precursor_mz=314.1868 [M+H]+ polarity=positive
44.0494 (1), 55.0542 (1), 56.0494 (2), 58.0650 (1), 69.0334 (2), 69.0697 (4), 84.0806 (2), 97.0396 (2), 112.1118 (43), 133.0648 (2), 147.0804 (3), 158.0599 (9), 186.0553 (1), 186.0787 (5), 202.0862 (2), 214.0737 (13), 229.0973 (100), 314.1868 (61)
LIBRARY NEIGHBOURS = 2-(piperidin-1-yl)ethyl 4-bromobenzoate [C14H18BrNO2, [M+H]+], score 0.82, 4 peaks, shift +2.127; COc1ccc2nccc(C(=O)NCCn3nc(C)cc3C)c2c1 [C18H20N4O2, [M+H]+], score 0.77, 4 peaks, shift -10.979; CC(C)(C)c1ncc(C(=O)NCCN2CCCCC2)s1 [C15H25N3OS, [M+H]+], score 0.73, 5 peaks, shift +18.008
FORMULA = C18H23N3O2
FRAGMENTS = 229.0973 C13H13N2O2+, 214.0737 C12H10N2O2+, 186.0787 C11H10N2O+, 112.1118 C7H14N+, 69.0697 C5H9+
SMILES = COc1ccc(-c2cc(=O)n(CCN3CCCCC3)cn2)cc1
INSTRUMENT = Orbitrap ID-X
COLLISION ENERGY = stepped or merged NCE 20/30/60
